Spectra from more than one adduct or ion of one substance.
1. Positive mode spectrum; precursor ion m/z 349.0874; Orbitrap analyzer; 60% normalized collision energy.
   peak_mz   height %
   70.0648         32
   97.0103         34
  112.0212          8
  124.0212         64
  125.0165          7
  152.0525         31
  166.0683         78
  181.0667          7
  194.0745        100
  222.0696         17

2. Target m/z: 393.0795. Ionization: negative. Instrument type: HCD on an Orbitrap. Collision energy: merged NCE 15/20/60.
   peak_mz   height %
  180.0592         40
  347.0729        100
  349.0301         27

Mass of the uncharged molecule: 348.0801 from 349.0874 as [M+H]+, 348.0813 from 393.0795 as [M+HCOO]-.
FORMULA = C16H17ClN4OS
FRAGMENTS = from the [M+H]+ precursor, 222.0696 C10H12N3OS+, 194.0745 C9H12N3S+, 181.0667 C8H11N3S+, 125.0165 C5H5N2S+, 70.0648 C4H8N+
SMILES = O=C(CSc1ccc(N2CCCC2)nn1)Nc1ccc(Cl)cc1
NAME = N~1~-(4-CHLOROPHENYL)-2-{[6-(1-PYRROLIDINYL)-3-PYRIDAZINYL]SULFANYL}ACETAMIDE
